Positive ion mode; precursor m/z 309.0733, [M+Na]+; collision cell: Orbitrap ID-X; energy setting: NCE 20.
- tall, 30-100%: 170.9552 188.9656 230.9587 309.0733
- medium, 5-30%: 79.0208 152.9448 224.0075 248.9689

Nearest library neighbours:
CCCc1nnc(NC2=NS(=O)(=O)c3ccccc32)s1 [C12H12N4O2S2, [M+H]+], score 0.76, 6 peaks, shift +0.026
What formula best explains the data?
C16H14O5
Unsaturation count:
10
Translate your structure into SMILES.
C1(C)(C)OC1COc1c2occc2cc2ccc(=O)oc12
Annotated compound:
Heraclenin
Top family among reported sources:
Apiaceae
